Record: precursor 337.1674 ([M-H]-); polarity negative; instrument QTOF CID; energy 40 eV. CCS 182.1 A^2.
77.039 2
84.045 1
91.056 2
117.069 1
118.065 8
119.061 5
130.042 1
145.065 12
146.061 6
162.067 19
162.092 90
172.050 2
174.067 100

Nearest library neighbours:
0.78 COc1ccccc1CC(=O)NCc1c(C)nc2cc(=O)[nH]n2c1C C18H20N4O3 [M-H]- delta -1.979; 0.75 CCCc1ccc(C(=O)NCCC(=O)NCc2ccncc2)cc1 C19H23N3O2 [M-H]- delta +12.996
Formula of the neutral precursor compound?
C19H22N4O2
Annotate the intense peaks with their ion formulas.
174.067 C9H8N3O-; 162.092 C10H12NO-; 162.067 C8H8N3O-
Give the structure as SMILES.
Cc1nc2cc(=O)[nH]n2c(C)c1CNC(=O)C(C)Cc1ccccc1
